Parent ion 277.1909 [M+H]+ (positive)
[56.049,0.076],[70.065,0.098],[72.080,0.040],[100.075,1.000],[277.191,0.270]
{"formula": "C16H24N2O2", "groups": "ketone; tertiary amine; morpholine", "smiles": "CCc1c(C)[nH]c2c1C(=O)C(CN1CCOCC1)CC2", "name": "Molindone", "instrument": "Orbitrap ID-X", "collision_energy": "NCE 20/30/60 merged"}
